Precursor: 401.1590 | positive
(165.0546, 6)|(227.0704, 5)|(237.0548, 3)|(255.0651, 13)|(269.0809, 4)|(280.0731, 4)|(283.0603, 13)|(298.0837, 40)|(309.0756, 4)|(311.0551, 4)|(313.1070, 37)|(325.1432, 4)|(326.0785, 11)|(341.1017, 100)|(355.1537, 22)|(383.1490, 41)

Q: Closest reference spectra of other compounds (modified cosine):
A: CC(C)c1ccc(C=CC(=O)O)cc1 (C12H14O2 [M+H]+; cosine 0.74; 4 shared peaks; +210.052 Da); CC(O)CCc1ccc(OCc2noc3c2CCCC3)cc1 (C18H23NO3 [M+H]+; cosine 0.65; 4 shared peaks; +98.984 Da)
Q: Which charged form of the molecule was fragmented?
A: [M+H]+
Q: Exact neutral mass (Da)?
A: 400.1522
Q: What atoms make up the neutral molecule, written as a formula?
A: C22H24O7
Q: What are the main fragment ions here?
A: 383.1490 C22H23O6+; 341.1017 C19H17O6+; 298.0837 C17H14O5+
Q: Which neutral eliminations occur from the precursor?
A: H2O (water) to 383.1490
Q: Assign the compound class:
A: Phenylpropanoids and polyketides / Tannins
Q: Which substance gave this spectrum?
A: Heteroclitin G
Q: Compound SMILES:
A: COC1=C(OC)C(=O)C23C(=C1)CC(C)C2(C)C(O)c1cc2c(c(OC)c13)OCO2
Q: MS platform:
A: Orbitrap ID-X, MSn scans merged into one pseudo-MS2
Q: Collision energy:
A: stepped or merged NCE 15/20/40/60
